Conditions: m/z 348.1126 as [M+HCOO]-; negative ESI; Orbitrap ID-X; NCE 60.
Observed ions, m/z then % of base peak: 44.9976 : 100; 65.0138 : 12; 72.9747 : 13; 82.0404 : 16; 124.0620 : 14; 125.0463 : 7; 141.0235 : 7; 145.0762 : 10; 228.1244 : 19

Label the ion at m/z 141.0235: C4H5N4S-. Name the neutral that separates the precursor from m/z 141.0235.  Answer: C11H13NO3. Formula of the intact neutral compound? C14H17N5OS. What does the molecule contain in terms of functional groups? amide, aniline nitrogen, thioether, benzene ring, pyrimidine. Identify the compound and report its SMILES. c1c(N)nc(SCC(=O)NC(C)c2ccccc2)nc1N. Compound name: 2-[(4,6-diaminopyrimidin-2-yl)sulfanyl]-N-(1-phenylethyl)acetamide.
